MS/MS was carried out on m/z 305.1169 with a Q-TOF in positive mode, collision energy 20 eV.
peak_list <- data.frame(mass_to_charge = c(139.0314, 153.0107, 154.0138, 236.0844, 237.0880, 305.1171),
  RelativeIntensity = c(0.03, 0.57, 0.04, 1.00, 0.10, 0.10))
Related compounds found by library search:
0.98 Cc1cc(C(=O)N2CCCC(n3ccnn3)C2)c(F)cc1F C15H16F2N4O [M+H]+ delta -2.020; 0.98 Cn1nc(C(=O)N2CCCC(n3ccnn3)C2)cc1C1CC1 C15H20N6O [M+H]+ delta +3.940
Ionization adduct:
[M+H]+
Formulas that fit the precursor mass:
C11H18FN4O3P (-1.4 ppm), C15H17ClN4O (+1.8 ppm), C9H19ClF2N4O3 (-5.8 ppm), C10H17FN6O2S (-7.1 ppm), C8H11F3N10 (-7.9 ppm); 53 CHNOPSFCl formulas within 10 ppm
Which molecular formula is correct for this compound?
C15H17ClN4O
Key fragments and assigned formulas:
236.0844 C13H15ClNO+; 153.0107 C8H6ClO+
Deduced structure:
Cc1cc(Cl)cc(C(=O)N2CCC(n3ccnn3)CC2)c1
